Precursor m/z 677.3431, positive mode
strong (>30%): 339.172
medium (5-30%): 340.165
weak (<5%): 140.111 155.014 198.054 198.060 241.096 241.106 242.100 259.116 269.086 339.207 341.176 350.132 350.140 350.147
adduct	[2M+H]+
formula	C17H26N2O3S
fragments	339.172 C17H27N2O3S+
rdbe	6
smiles	O=S(=O)(c1cccc(CN2CCOC3CCCCC32)c1)N(C)C
instrument	Bruker timsTOF Pro 2
collision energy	20/40/60 eV combined
